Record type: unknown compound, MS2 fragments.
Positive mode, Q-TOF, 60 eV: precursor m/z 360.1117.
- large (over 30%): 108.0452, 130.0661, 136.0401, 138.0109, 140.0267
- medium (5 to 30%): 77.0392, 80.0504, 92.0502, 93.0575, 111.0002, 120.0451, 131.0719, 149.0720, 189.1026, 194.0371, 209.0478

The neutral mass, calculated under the [M+H]+ assumption, is 360.1117 - 1.0073 = 359.1044 Da.
Taking C18H18ClN3O3 from the 92 candidates at 10 ppm (+2.1 ppm error, RDBE 11).
Fragment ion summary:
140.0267 C7H7ClN+, loss of C11H12N2O3
138.0109 C7H5ClN+, loss of C11H14N2O3
136.0401 C7H6NO2+, loss of C11H13ClN2O
130.0661 C9H8N+, loss of C9H11ClN2O3
111.0002 C6H4Cl+, loss of C12H15N3O3
108.0452 C6H6NO+, loss of C12H13ClN2O2
80.0504 C5H6N+, loss of C13H13ClN2O3
Substructures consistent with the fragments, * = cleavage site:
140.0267 *CN(*)c1ccccc1Cl
138.0109 *CN(*)c1ccccc1Cl
136.0401 *Cc1ncccc1C(=O)O
111.0002 *c1ccccc1Cl
The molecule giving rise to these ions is CN(Cc1ncccc1C(=O)O)C1CCN(c2ccccc2Cl)C1=O (C18H18ClN3O3).
